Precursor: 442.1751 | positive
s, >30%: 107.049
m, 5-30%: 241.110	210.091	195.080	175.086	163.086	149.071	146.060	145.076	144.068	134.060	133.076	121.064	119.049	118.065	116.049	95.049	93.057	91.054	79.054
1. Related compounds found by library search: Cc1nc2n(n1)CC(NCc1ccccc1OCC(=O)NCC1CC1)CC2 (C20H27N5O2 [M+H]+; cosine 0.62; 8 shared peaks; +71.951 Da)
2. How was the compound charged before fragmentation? [M+H]+
3. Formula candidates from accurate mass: C12H26F3N5O9 (-1.0 ppm), C26H23N3O4 (-2.3 ppm), C15H25F6N3O5 (-4.6 ppm); 94 CHNOPSFCl formulas within 5 ppm
4. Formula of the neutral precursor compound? C26H23N3O4
5. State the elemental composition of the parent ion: C26H24N3O4+
6. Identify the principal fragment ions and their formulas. 175.086 C10H11N2O+, 146.060 C9H8NO+, 118.065 C8H8N+, 116.049 C8H6N+, 107.049 C7H7O+, 95.049 C6H7O+, 91.054 C7H7+, 79.054 C6H7+
7. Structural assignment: C(Oc1ccccc1)C(=O)NN=Cc1ccc(OC)c(COc2cccc3cccnc23)c1
8. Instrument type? Orbitrap ID-X
9. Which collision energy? NCE 60
